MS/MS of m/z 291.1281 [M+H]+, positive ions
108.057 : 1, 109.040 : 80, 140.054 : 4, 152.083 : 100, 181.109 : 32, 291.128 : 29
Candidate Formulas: C8H17F3N4O4 (+2.2 ppm), C14H18N4OS (+2.4 ppm), C19H15FN2 (-3.8 ppm), C12H20FN2O3P (+4.4 ppm), C16H19ClN2O (+7.7 ppm); 28 CHNOPSFCl formulas within 10 ppm
Formula: C14H18N4OS
Smiles: Cn1nccc1C(=O)NCCN1CCc2sccc2C1
Name: 1-methyl-N-(2-{4H,5H,6H,7H-thieno[3,2-c]pyridin-5-yl}ethyl)-1H-pyrazole-5-carboxamide
Instrument: Bruker timsTOF Pro 2
Collision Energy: 20/40/60 eV combined
Ccs: 167.9
